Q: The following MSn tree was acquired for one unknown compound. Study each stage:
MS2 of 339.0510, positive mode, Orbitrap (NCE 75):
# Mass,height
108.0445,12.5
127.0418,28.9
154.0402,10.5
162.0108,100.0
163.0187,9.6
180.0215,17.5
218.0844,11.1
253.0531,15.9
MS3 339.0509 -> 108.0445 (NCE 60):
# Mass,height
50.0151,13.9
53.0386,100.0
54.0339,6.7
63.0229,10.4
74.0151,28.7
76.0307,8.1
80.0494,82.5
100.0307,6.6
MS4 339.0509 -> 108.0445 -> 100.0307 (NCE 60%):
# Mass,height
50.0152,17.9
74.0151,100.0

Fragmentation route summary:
C16H11ClF3N2O+ -(C10H5ClF3N)-> C6H6NO+
Question: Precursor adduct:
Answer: [M+H]+
Question: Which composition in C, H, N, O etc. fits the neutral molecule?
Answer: C16H10ClF3N2O
Question: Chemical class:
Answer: Aminoquinolines and derivatives
Question: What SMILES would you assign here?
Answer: FC(F)(F)Oc1ccc(Nc2ccc3cccc(Cl)c3n2)cc1
